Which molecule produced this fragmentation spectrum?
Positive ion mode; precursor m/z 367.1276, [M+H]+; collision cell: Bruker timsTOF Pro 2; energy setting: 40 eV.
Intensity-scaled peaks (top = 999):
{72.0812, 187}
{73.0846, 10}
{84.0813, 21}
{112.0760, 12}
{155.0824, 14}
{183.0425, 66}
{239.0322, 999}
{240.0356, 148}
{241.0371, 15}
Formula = C18H17F3N2O3
Smiles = O=C(NCC(=O)N1CCCC1)c1ccc(-c2cccc(C(F)(F)F)c2)o1
